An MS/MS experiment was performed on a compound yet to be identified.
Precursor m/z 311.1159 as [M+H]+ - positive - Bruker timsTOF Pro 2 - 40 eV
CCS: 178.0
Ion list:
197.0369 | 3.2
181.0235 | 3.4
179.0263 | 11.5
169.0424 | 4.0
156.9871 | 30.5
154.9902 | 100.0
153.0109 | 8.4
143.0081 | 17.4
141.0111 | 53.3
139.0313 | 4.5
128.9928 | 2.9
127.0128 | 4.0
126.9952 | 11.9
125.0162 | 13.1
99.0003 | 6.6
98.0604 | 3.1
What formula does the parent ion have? C15H20ClN2O3+
Which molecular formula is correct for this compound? C15H19ClN2O3
From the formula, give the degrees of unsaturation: 7
Please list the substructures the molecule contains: amide; lactam; benzene ring; aryl chloride
Annotation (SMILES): CCCOc1ccc(Cl)cc1C(=O)NCC1CCC(=O)N1
